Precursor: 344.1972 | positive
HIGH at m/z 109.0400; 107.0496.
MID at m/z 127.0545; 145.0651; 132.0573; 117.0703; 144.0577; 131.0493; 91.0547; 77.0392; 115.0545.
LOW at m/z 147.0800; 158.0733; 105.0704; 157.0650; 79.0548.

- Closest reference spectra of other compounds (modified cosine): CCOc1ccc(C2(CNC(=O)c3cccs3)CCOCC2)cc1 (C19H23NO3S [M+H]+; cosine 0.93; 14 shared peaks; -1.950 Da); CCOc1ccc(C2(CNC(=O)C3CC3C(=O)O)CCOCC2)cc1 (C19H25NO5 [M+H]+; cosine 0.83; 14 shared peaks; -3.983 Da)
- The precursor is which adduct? [M+H]+
- Molecule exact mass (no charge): 343.1896
- Top-ranked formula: C19H25N3O3
- Note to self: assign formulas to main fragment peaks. 145.0651 C10H9O+, 132.0573 C7H6N3+, 127.0545 C10H7+, 109.0400 C5H5N2O+, 107.0496 C7H7O+
- What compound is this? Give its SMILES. CCOc1ccc(C2(CNC(=O)c3ccn(C)n3)CCOCC2)cc1
- What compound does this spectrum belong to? N-{[4-(4-ethoxyphenyl)oxan-4-yl]methyl}-1-methyl-1H-pyrazole-3-carboxamide
- Instrument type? Bruker timsTOF Pro 2
- Collision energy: 60 eV
- CCS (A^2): 186.7
